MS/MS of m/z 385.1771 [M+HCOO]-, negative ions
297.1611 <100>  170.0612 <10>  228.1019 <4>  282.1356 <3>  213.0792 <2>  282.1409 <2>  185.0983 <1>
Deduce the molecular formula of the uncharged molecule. C20H24N2O3
Fragmentation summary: 297.1611 C18H21N2O2-; 228.1019 C14H14NO2-; 170.0612 C11H8NO-
Structural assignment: COc1ccc2cc(CNC(=O)C3CCCN(C(C)=O)C3)ccc2c1
Instrument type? Bruker timsTOF Pro 2
Energy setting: 40 eV
Collision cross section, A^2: 200.9
